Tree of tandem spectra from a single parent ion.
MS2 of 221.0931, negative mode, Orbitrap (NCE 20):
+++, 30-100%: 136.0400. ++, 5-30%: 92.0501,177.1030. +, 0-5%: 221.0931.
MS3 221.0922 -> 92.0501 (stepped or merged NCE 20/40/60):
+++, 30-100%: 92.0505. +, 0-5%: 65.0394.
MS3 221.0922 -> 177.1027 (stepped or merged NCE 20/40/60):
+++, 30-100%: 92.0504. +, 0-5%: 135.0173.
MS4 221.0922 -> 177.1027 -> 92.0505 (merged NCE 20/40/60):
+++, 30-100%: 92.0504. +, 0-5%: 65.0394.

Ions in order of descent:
C11H13N2O3- -(C5H7NO3)-> C6H6N-
C11H13N2O3- -(CO2)-> C10H13N2O- -(C4H7NO)-> C6H6N-
Which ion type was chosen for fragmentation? [M-H]-. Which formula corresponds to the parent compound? C11H14N2O3. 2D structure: CC(C)NC(=O)Nc1cccc(C(=O)O)c1.
